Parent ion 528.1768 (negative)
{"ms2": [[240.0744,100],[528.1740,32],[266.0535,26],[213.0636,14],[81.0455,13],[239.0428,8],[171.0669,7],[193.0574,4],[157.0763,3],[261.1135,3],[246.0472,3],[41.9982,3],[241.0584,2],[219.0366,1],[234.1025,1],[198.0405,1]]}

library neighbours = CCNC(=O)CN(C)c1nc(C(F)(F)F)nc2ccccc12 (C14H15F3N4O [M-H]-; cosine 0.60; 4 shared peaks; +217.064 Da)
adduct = [M-H]-
formula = C28H22F3N7O
class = Benzenoids > Benzene and substituted derivatives > Anilides
name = Nilotinib
smiles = Cc1cn(-c2cc(NC(=O)c3ccc(C)c(Nc4nccc(-c5cccnc5)n4)c3)cc(C(F)(F)F)c2)cn1
instrument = Orbitrap ID-X, MSn scans merged into one pseudo-MS2
collision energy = stepped or merged NCE 20/40/60
